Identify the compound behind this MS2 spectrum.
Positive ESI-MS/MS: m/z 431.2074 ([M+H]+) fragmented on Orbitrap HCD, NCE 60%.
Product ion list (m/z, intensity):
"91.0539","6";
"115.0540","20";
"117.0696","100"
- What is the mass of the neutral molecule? 430.2005
- Deduce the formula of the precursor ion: C25H27N4O3+
- Fragment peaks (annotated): 117.0696 C9H9+; 115.0540 C9H7+; 91.0539 C7H7+
- How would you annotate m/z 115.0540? C9H7+
- Which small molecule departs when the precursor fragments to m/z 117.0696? C16H18N4O3
- Formula: C25H26N4O3
- rdbe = 15
- Does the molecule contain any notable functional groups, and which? amide; benzene ring; piperidine
- Best-matching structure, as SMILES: CC(=O)Nc1ccc(-c2noc(C3CCN(C(=O)C4(c5ccccc5)CC4)CC3)n2)cc1
- Any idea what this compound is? N-(4-{5-[1-(1-PHENYLCYCLOPROPANECARBONYL)PIPERIDIN-4-YL]-1,2,4-OXADIAZOL-3-YL}PHENYL)ACETAMIDE
